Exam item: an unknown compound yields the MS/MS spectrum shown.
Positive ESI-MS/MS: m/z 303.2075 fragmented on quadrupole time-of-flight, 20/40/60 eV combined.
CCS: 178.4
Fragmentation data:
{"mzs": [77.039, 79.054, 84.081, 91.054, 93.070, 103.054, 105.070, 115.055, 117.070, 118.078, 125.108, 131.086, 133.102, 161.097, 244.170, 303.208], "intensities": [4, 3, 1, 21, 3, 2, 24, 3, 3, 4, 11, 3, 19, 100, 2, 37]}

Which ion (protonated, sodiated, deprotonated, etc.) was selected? [M+H]+
Formula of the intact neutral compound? C18H26N2O2
In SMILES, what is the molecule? CNC(=O)C1(C)CCN(C(=O)c2cccc(C(C)(C)C)c2)C1
